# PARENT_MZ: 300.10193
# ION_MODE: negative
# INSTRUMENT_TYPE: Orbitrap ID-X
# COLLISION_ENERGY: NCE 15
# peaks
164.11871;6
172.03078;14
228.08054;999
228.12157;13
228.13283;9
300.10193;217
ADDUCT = [M-H]-
FORMULA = C12H19N3O4S
RDBE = 5
GROUPS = carboxylic acid; sulfonamide; imidazole
NAME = 3-[N-cyclopropyl-2-(propan-2-yl)-1H-imidazole-4-sulfonamido]propanoic acid
SMILES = CC(C)c1ncc(S(=O)(=O)N(CCC(=O)O)C2CC2)[nH]1
